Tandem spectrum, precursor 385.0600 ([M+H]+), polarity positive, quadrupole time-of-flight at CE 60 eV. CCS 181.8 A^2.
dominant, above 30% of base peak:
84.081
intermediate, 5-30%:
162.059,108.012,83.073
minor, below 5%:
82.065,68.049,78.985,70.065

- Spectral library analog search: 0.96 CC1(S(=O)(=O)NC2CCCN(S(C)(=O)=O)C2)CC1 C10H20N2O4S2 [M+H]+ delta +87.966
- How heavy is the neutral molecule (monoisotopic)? 384.0522
- Best-fit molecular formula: C14H16ClF3N2O3S
- Fragmentation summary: 162.059 C6H12NO2S+; 108.012 C2H6NO2S+; 84.081 C5H10N+; 83.073 C5H9N+; 82.065 C5H8N+
- How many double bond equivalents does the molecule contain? 6
- Write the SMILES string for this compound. CS(=O)(=O)N1CCCC(C(=O)Nc2ccc(Cl)c(C(F)(F)F)c2)C1
- Compound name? N-[4-chloro-3-(trifluoromethyl)phenyl]-1-methanesulfonylpiperidine-3-carboxamide
